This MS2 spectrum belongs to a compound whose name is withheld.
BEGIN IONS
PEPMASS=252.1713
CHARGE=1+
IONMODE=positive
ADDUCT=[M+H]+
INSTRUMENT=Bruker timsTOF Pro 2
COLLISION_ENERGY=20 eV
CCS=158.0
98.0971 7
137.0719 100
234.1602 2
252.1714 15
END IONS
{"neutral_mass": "251.1634", "formula": "C13H21N3O2", "rdbe": "5", "groups": "amide, alcohol, piperidine, pyrazole", "smiles": "CCc1nn(C)cc1C(=O)N1CCCCC1CO"}
